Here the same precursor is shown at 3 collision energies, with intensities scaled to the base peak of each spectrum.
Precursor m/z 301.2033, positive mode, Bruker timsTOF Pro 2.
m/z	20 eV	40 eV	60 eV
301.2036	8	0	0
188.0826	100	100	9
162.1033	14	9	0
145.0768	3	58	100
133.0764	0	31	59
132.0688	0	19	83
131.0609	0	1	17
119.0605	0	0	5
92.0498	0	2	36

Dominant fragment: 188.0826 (C10H10N3O+) at low energy, 145.0768 (C9H9N2+) at high energy.
- Precursor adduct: [M+H]+
- Formula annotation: C17H24N4O
- Structure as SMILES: CC1CCCCC1NC(=O)NCCc1nc2ccccc2[nH]1
